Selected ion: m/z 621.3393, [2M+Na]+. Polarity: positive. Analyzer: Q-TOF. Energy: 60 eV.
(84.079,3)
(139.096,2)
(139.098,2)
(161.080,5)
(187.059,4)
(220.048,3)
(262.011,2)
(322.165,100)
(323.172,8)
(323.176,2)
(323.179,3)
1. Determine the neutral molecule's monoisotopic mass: 299.1746
2. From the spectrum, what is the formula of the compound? C16H21N5O
3. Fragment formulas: 322.165 C16H21N5NaO+, 187.059 C7H8N4NaO+, 161.080 C6H10N4Na+
4. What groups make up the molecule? urea, benzene ring
5. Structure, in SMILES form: CC(C)c1ccccc1NC(=O)NC1CCCn2ncnc21
